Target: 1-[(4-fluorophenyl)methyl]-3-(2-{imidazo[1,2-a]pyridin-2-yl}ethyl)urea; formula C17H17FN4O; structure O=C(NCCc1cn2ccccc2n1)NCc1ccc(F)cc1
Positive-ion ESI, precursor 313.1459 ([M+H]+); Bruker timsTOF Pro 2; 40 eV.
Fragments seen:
109.046 73 C7H6F+
132.069 173
133.077 290
145.077 999
162.103 124
188.083 968 C10H10N3O+
CCS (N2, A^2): 173.1
